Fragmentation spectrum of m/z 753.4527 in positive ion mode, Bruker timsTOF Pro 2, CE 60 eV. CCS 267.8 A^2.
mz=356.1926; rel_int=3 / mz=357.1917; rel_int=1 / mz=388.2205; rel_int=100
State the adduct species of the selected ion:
[2M+Na]+
Formula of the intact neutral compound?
C19H31N3O4
Precursor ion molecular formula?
C38H62N6NaO8+
DBE:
6
